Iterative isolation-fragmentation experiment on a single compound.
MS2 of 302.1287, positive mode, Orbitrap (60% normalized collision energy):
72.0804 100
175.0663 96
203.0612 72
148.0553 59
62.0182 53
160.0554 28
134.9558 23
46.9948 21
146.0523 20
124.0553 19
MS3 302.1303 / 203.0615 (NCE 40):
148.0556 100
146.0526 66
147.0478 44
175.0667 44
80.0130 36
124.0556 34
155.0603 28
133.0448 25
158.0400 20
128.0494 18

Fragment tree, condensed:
C16H17FN3O2+, minus C5H9NO gives C11H8FN2O+
Q: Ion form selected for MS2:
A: [M+H]+
Q: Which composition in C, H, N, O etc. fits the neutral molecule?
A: C16H16FN3O2
Q: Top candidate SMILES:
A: O=C(Cn1nc(-c2ccccc2F)ccc1=O)N1CCCC1
